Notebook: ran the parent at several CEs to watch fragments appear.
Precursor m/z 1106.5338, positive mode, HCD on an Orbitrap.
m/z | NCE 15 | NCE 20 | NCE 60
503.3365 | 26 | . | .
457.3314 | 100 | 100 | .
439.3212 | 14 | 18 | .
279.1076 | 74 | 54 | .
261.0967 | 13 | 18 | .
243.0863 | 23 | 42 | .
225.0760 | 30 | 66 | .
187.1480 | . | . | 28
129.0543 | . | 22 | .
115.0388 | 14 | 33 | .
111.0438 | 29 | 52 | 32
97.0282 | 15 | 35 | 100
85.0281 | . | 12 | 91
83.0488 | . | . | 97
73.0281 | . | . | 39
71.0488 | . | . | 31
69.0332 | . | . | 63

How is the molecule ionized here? [M+NH4]+. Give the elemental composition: C52H80O24. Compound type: Lipids and lipid-like molecules > Prenol lipids > Terpene glycosides. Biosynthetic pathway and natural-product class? Terpenoids; Triterpenoids; Oleanane triterpenoids. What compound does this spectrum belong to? 3-GluA-28-Xyl(1-4)Rha(1-2)Ara Medicagenic acid (NMR). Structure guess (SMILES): OC1CC2(C)C(CCC3(C)C2CC=C2C4CC(C)(C)CCC4(C(=O)OC4OCC(O)C(O)C4OC4OC(C)C(OC5OCC(O)C(O)C5O)C(O)C4O)CCC23C)C(C)(C(=O)O)C1OC1OC(C(=O)O)C(O)C(O)C1O. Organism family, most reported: Fabaceae.
